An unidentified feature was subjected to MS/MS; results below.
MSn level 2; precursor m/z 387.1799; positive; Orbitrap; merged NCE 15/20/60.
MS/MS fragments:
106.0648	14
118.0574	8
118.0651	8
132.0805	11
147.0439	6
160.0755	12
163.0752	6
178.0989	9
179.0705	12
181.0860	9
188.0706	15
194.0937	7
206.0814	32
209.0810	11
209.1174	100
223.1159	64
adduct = [M+H]+
neutral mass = 386.1729
precursor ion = C22H27O6+
fragments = 209.1174 C12H17O3+; 209.0810 C11H13O4+; 181.0860 C10H13O3+; 179.0705 C10H11O3+; 178.0989 C11H14O2+
diagnostic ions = 147.0439 = coumaroyl acylium
formula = C22H26O6
rdbe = 10
class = Cinnamaldehydes
groups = aldehyde; methoxy; benzene ring
smiles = COc1cc(C=CC=O)ccc1OC(C)Cc1cc(OC)c(OC)c(OC)c1
